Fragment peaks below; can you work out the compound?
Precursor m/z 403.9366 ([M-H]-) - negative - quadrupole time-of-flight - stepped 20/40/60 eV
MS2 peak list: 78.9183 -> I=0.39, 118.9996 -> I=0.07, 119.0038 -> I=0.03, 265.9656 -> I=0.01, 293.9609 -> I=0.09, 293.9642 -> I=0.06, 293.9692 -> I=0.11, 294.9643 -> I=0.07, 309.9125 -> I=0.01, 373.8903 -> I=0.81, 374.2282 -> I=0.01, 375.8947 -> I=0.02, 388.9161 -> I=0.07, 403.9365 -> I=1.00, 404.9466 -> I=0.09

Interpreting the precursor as [M-H]- gives M = 403.9366 + 1.0073, i.e. 404.9439 Da.
Allowing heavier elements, C14H13BrClNO4S fits at +0.4 ppm (RDBE 8).
Fragment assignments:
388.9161 C13H9BrClNO4S-, loss of a methyl radical (CH3)
373.8903 C12H6BrClNO4S-, loss of C2H6
293.9609 C12H9BrNOS-, loss of C2H3ClO3
78.9183 Br-, loss of C14H12ClNO4S; bromide
Parts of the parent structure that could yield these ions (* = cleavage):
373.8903 *Oc1cc(NS(=O)(=O)c2ccccc2Br)c(O*)cc1Cl
Our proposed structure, COc1cc(NS(=O)(=O)c2ccccc2Br)c(OC)cc1Cl, matches the formula C14H13BrClNO4S.
